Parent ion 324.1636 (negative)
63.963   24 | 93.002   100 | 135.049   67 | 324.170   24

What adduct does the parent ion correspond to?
[M-H]-
Candidate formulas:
C17H27NO3S (-0.9 ppm), C10H27N7OS2 (-3.0 ppm), C14H26ClF2N3O (-7.3 ppm); 26 CHNOPSFCl formulas within 10 ppm
Molecular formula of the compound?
C17H27NO3S
Molecular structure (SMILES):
Cc1ccccc1C(C)(C)CNC(=O)C(C)S(=O)(=O)C(C)C
Which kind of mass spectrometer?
Bruker timsTOF Pro 2
Energy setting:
20/40/60 eV combined
CCS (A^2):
178.4
